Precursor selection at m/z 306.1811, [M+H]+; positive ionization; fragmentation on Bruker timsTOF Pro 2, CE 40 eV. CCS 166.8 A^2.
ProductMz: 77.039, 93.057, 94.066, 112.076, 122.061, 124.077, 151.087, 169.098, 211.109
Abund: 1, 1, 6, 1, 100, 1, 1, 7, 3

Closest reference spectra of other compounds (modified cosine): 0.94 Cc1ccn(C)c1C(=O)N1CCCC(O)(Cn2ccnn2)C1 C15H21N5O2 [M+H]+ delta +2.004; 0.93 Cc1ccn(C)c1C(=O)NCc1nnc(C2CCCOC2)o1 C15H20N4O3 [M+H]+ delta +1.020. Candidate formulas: C16H23N3O3 (-0.4 ppm), C13H24FN3O4 (-4.1 ppm), C16H26ClF2N (+5.4 ppm), C16H23F4N (-9.3 ppm); 16 CHNOPSFCl formulas within 10 ppm. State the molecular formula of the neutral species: C16H23N3O3. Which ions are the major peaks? 169.098 C8H13N2O2+, 122.061 C7H8NO+, 94.066 C6H8N+. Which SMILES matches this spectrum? CC(=O)N1CCOC2CCN(C(=O)c3c(C)ccn3C)CC21. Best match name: 1-[6-(1,3-dimethyl-1H-pyrrole-2-carbonyl)-octahydro-2H-pyrido[4,3-b][1,4]oxazin-4-yl]ethan-1-one.
